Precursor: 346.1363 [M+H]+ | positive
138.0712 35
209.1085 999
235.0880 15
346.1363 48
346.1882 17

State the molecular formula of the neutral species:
C18H17F2N3O2
Top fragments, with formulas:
209.1085 C11H14FN2O+, 138.0712 C8H9FN+
Name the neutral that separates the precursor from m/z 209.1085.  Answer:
C7H4FNO
Structural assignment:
Cc1cc(N2CCC(NC(=O)Nc3ccc(F)cc3)C2=O)ccc1F
Q: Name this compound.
3-[1-(4-FLUORO-3-METHYLPHENYL)-2-OXOPYRROLIDIN-3-YL]-1-(4-FLUOROPHENYL)UREA
MS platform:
Orbitrap ID-X
Collision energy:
NCE 15%
